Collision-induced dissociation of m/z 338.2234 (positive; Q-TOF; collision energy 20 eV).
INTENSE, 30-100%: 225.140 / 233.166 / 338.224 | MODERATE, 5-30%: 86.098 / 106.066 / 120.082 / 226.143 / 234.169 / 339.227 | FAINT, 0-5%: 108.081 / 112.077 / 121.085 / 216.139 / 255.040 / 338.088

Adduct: [M+H]+
Neutral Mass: 337.2154
Candidate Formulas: C13H29ClFN7 (+1.3 ppm), C18H28FN3O2 (-1.3 ppm), C21H27N3O (+2.1 ppm), C16H27F4N3 (+6.0 ppm), C18H31N3OS (-7.9 ppm); 17 CHNOPSFCl formulas within 10 ppm
Formula: C21H27N3O
Diagnostic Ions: 120.082 = phenylalanine immonium
Groups: amide, secondary amine, benzene ring, pyridine, piperidine
Smiles: CC(NC(Cc1ccccc1)C(=O)N1CCCCC1)c1cccnc1
Name: 3-phenyl-1-(piperidin-1-yl)-2-{[1-(pyridin-3-yl)ethyl]amino}propan-1-one
